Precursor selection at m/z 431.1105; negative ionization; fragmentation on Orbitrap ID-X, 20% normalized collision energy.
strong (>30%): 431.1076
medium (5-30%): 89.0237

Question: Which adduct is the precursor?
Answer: [M-H]-
Question: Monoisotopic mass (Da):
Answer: 432.1177
Question: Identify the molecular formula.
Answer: C21H24N2O4S2
